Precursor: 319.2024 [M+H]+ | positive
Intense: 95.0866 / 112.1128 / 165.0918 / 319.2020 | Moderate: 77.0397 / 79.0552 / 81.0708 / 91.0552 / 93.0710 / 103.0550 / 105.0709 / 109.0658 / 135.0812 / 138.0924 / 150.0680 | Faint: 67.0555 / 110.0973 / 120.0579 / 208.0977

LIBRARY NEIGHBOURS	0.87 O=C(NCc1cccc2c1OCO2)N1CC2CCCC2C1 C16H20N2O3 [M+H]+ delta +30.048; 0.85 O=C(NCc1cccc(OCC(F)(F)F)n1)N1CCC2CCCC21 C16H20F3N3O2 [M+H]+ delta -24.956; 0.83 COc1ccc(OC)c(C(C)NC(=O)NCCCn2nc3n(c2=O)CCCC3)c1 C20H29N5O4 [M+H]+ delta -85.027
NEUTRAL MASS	318.1943
FORMULA	C18H26N2O3
FRAGMENTS	165.0918 C10H13O2+, 138.0924 C8H12NO+, 112.1128 C7H14N+, 105.0709 C8H9+, 95.0866 C7H11+, 93.0710 C7H9+, 81.0708 C6H9+, 77.0397 C6H5+
SMILES	COc1ccc(CCNC(=O)N2CCC3(CCC3)C2)c(OC)c1
INSTRUMENT	Bruker timsTOF Pro 2
COLLISION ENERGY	stepped 20/40/60 eV
CCS	179.1
